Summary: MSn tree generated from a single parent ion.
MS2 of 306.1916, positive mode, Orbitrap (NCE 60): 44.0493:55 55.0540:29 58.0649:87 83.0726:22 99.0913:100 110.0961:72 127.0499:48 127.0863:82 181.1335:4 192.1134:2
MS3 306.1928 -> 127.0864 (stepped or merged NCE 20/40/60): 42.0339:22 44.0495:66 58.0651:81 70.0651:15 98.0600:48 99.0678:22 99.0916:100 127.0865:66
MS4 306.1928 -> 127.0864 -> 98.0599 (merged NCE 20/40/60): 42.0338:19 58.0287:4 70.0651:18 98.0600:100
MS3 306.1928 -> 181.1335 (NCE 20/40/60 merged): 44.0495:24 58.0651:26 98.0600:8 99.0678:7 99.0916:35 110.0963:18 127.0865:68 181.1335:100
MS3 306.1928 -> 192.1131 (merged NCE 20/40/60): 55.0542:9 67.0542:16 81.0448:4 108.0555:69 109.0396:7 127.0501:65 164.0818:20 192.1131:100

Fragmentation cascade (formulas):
C15H24N5O2+ -(C9H13N3O)-> C6H11N2O+ -(CH3N)-> C5H8NO+
C15H24N5O2+ -(C5H7N3O)-> C10H17N2O+
C15H24N5O2+ -(C5H10N2O)-> C10H14N3O+
ADDUCT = [M+H]+
FORMULA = C15H23N5O2
SMILES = CN1CCC(N2CCC(NC(=O)c3cn(C)cn3)CC2)C1=O
